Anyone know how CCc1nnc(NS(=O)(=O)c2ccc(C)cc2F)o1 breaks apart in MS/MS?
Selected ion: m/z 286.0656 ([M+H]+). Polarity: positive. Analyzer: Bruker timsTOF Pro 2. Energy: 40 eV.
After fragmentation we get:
s [> 30 %]: m/z 109.046 [C7H6F+]; 125.041
m [5–30 %]: m/z 83.030; 97.046 [C6H6F+]; 137.052; 173.007 [C7H6FO2S+]
w [≤ 5 %]: m/z 77.040; 89.040
